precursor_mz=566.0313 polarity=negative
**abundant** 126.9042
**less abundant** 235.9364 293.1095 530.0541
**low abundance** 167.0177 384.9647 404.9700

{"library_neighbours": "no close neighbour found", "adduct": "[M+Cl]-", "neutral_mass": "531.0631", "formula": "C21H21F3IN3O2", "precursor_ion": "C21H21ClF3IN3O2-", "fragments": "530.0541 C21H20F3IN3O2-", "class": "Benzoic acids and derivatives", "name": "Cobimetinib", "smiles": "Fc1ccc(C(=O)N2CC(O)(C3CCCCN3)C2)c(Nc2ccc(I)cc2F)c1F", "instrument": "Orbitrap ID-X", "collision_energy": "merged NCE 15/20/60"}
